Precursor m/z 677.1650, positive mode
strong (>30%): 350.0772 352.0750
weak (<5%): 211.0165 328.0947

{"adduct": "[2M+Na]+", "formula": "C15H18ClNO5", "precursor_ion": "C30H36Cl2N2NaO10+", "instrument": "Bruker timsTOF Pro 2", "collision_energy": "40 eV", "ccs": "248.4"}
